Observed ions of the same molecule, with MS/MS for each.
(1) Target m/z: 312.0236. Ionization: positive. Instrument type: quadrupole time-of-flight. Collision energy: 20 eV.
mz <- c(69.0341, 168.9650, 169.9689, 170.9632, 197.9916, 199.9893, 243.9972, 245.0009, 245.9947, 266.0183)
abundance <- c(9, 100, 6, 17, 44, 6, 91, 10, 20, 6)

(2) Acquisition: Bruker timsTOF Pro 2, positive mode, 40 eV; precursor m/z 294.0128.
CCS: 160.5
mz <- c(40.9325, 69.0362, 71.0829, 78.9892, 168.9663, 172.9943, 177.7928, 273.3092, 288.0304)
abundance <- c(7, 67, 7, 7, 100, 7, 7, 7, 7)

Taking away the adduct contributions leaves 311.0163 from 312.0236 as [M+H]+, 311.0161 from 294.0128 as [M+H-H2O]+.
{"formula": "C13H14BrNO3", "fragments": "from the [M+H-H2O]+ precursor, 168.9663 C7H6Br+", "smiles": "C1CC1C(=O)N(CC(=O)O)Cc1cccc(Br)c1", "name": "2-{N-[(3-bromophenyl)methyl]-1-cyclopropylformamido}acetic acid"}
